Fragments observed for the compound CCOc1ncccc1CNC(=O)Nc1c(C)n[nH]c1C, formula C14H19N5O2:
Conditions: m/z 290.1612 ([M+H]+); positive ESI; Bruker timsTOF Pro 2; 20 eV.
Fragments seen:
290.1621 0.47 (C14H20N5O2+), 262.1301 0.03 (C12H16N5O2+), 183.1249 0.05, 155.0935 0.09 (C6H11N4O+), 151.0507 0.15 (C7H7N2O2+), 138.0669 0.18 (C6H8N3O+), 136.0765 0.69 (C8H10NO+), 125.0716 0.24 (C6H9N2O+), 124.0763 0.02 (C7H10NO+), 112.0876 0.32 (C5H10N3+), 108.0450 1.00 (C6H6NO+), 95.0610 0.02 (C5H7N2+), 92.0498 0.03 (C6H6N+), 80.0499 0.02 (C5H6N+)
Collision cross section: 171.1
